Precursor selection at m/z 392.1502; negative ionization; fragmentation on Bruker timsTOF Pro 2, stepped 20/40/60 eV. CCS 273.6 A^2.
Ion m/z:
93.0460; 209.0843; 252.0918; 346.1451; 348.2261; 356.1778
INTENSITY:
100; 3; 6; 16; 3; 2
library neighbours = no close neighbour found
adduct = [M+HCOO]-
formula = C17H22ClN5O
precursor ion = C18H23ClN5O3-
neutral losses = CH2O2 (formic acid from the adduct) to 346.1451
smiles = CC(NC(=O)N1CCN(Cc2ccc(Cl)cc2)CC1)c1cn[nH]c1
